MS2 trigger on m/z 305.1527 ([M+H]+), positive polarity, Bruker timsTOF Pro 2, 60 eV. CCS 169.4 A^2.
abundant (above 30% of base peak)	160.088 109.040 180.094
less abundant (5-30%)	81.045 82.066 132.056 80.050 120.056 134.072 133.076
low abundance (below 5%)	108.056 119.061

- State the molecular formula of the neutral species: C14H17FN6O
- SMILES: Cc1nc(C(=O)NCC2CC(F)CN2c2cccnn2)c[nH]1
